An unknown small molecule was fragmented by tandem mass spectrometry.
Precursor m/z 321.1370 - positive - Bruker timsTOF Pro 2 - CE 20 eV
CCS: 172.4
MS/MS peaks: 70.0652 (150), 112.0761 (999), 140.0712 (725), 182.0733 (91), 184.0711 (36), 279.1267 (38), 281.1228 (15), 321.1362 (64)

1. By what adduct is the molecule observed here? [M+H]+
2. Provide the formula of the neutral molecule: C17H21ClN2O2
3. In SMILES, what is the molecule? N1(C(C)=O)CCCC1C(=O)N1CC(Cc2ccccc2Cl)C1
4. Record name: 1-(2-{3-[(2-chlorophenyl)methyl]azetidine-1-carbonyl}pyrrolidin-1-yl)ethan-1-one
